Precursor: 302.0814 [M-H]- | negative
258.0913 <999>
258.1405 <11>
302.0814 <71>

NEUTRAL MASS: 303.0895
CANDIDATE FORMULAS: C14H22ClNS2 (+1.5 ppm), C9H11F2N7O3 (-1.5 ppm), C12H10FN7O2 (+2.2 ppm), C19H13NO3 (-2.9 ppm); 25 CHNOPSFCl formulas within 5 ppm
FORMULA: C19H13NO3
FRAGMENTS: 258.0913 C18H12NO-
RDBE: 14
GROUPS: carboxylic acid; benzene ring; pyridine; furan
SMILES: c1(C)ccc2cc(-c3nc4ccccc4cc3C(=O)O)oc2c1
INSTRUMENT: Orbitrap ID-X
COLLISION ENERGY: NCE 15
